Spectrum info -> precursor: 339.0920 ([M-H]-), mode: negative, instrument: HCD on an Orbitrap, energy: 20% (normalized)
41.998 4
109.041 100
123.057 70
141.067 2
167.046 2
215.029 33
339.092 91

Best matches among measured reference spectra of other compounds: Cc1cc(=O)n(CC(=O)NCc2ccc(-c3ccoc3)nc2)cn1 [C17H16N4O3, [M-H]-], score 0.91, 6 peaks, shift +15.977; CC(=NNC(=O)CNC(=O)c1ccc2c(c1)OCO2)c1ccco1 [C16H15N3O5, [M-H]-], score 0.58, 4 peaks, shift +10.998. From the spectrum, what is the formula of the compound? C17H16N4O2S. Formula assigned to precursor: C17H15N4O2S-. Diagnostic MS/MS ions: 41.998 = cyanate. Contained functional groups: amide, pyridine, thiophene, pyrimidine. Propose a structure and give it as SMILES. Cc1cc(=O)n(CC(=O)NCc2cccnc2-c2cccs2)cn1.
